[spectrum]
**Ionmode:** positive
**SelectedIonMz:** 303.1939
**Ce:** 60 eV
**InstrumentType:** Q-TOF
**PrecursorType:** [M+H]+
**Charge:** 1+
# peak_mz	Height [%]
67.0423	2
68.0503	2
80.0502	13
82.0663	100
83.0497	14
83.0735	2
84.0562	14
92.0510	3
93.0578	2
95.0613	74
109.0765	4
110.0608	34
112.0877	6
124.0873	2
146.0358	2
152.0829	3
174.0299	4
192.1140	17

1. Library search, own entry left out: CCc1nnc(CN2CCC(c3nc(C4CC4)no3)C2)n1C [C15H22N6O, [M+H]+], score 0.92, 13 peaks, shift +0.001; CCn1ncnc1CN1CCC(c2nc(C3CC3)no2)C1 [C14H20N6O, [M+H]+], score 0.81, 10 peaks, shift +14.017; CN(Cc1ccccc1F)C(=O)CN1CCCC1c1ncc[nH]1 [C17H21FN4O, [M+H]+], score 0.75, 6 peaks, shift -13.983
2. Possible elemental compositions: C13H27N4O2P (-1.8 ppm), C17H25F3O (+2.9 ppm), C15H22N6O (+3.7 ppm), C12H26N6OS (-7.5 ppm), C14H26N2O5 (+8.1 ppm); 16 CHNOPSFCl formulas within 10 ppm
3. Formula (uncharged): C15H22N6O
4. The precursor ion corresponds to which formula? C15H23N6O+
5. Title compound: 3-cyclopropyl-5-{1-[(4-ethyl-5-methyl-4H-1,2,4-triazol-3-yl)methyl]pyrrolidin-3-yl}-1,2,4-oxadiazole
6. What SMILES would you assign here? CCn1c(C)nnc1CN1CCC(c2nc(C3CC3)no2)C1
